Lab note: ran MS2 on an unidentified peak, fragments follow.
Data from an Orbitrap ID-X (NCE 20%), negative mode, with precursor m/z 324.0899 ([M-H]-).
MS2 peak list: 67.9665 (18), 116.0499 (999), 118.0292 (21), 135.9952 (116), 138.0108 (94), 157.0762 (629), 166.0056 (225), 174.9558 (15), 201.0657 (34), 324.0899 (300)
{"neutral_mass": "325.0982", "precursor_ion": "C18H15ClN3O-", "fragments": "166.0056 C8H5ClNO-; 157.0762 C10H9N2-; 116.0499 C8H6N-", "formula": "C18H16ClN3O", "rdbe": "12", "groups": "amide, benzene ring, pyrazole, aryl chloride", "name": "N-[(4-CHLOROPHENYL)METHYL]-3-METHYL-1-PHENYL-1H-PYRAZOLE-5-CARBOXAMIDE", "smiles": "Cc1cc(C(=O)NCc2ccc(Cl)cc2)n(-c2ccccc2)n1"}
